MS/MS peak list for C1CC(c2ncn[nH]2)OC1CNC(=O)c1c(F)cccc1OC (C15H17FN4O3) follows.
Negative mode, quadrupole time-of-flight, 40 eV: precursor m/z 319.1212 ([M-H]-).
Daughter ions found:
91.0185 5 = C6H3O-
95.0301 24 = C6H4F-
108.0561 16 = C5H6N3-
111.0248 100 = C6H4FO-
180.0471 3 = C9H7FNO2-
236.0741 2 = C12H11FNO3-
